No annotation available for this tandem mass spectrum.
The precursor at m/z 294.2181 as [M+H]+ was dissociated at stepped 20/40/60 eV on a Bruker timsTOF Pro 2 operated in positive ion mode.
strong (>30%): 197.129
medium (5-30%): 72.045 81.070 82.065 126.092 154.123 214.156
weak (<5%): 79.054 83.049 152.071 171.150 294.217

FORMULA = C16H27N3O2
SMILES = CN(C)C(=O)CC1CCN(C(=O)NC2C=CCCC2)CC1
